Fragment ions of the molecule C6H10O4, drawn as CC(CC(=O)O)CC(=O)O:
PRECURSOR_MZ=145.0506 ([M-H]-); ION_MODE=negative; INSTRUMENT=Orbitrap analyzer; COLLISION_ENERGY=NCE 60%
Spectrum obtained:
mz	rel_int
41.0028	1.00
59.0133	0.35
83.0497	0.12
101.0604	0.20
